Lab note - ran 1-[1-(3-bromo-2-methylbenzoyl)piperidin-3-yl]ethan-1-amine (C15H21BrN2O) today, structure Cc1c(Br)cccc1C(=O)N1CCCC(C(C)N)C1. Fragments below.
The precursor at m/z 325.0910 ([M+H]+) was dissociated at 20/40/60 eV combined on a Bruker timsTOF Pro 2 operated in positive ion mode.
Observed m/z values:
89.040 71 C7H5+
90.048 130 C7H6+
168.965 536 C7H6Br+
196.961 999 C8H6BrO+
308.065 366 C15H19BrNO+
325.092 299 C15H22BrN2O+
